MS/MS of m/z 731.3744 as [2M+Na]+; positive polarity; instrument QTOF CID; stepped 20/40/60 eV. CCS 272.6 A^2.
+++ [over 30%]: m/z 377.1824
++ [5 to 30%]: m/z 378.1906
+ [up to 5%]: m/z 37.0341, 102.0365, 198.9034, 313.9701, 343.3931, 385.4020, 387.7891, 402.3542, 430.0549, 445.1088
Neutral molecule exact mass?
354.1917
Give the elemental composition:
C17H22N8O
Which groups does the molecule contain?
amide, pyrrolidine, pyrazole
Compound:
1',3',5'-trimethyl-5-{2-[(1H-1,2,4-triazol-1-yl)methyl]pyrrolidine-1-carbonyl}-1H,1'H-3,4'-bipyrazole
Structure, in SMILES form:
Cc1nn(C)c(C)c1-c1cc(C(=O)N2CCCC2Cn2cncn2)[nH]n1
